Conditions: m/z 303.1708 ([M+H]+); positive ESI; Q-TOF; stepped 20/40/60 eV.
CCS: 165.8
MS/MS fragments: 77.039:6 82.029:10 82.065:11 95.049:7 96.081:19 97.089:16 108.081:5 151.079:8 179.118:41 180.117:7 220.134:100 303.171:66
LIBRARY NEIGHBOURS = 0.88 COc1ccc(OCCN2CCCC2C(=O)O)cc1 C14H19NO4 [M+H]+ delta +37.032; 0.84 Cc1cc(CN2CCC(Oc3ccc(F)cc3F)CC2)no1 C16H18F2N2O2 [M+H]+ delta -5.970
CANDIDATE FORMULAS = C9H24ClFN6O2 (+0.6 ppm), C10H22N8OS (-0.7 ppm), C17H22N2O3 (+1.6 ppm), C10H19FN8O2 (+6.7 ppm), C14H26N2O3S (-9.6 ppm); 21 CHNOPSFCl formulas within 10 ppm
FORMULA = C17H22N2O3
PRECURSOR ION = C17H23N2O3+
FRAGMENTS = 220.134 C13H18NO2+; 179.118 C10H15N2O+; 96.081 C6H10N+
DIAGNOSTIC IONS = 77.039 = phenyl
SMILES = COc1ccccc1OCCN1CCCC1c1cc(C)no1
NAME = 5-{1-[2-(2-methoxyphenoxy)ethyl]pyrrolidin-2-yl}-3-methyl-1,2-oxazole
